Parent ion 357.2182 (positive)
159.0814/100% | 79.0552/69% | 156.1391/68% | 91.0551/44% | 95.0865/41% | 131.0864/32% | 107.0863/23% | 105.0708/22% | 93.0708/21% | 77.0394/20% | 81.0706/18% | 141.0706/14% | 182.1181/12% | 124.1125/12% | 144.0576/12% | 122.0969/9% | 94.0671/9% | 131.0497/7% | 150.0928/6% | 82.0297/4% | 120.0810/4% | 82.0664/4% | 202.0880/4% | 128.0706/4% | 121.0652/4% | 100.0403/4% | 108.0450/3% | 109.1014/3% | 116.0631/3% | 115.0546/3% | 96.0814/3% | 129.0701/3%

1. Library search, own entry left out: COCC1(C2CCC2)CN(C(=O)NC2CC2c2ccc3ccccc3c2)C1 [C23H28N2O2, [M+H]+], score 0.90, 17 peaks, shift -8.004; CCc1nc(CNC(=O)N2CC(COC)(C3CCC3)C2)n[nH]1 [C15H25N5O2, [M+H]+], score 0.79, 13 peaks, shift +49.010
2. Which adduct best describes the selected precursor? [M+H]+
3. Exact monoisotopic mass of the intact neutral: 356.2100
4. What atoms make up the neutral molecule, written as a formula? C21H28N2O3
5. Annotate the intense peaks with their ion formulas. 159.0814 C11H11O+; 156.1391 C9H18NO+; 95.0865 C7H11+; 91.0551 C7H7+; 79.0552 C6H7+
6. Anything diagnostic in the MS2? 77.0394 = phenyl
7. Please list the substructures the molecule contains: methoxy, urea, benzene ring, furan
8. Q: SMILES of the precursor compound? COCC1(C2CCC2)CN(C(=O)NCCc2c(C)oc3ccccc23)C1
9. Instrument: Bruker timsTOF Pro 2
10. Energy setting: 40 eV
11. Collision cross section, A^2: 185.3
